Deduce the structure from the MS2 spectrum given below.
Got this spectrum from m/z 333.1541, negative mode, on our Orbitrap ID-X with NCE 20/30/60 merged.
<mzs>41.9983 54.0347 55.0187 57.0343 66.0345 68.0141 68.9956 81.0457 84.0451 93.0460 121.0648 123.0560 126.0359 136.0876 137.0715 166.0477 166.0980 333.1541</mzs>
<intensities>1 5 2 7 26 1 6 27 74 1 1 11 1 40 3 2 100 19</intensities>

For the [M-H]- case the neutral comes to 333.1541 + 1.0073 = 334.1614 Da.
Formula: C14H21F3N4O2, -0.9 ppm, RDBE 5 (one of 18 candidates at 5 ppm).
Identify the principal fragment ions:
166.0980 C8H12N3O-, loss of C6H8F3NO
136.0876 C7H10N3-, loss of C7H10F3NO2
84.0451 C4H6NO-, loss of C10H14F3N3O
81.0457 C4H5N2-, loss of C10H15F3N2O2
66.0345 C4H4N-, loss of C10H16F3N3O2
Fragment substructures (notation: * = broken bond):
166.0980 *N1CCOC(c2ccnn2C)C1
84.0451 *C1CN(*)CCO1
81.0457 *c1ccnn1C
Matched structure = 2-(1-methyl-1H-pyrazol-5-yl)-N-[(2S)-1,1,1-trifluoro-3-methylbutan-2-yl]morpholine-4-carboxamide, C14H21F3N4O2, n1ccc(C2CN(C(=O)NC(C(C)C)C(F)(F)F)CCO2)n1C
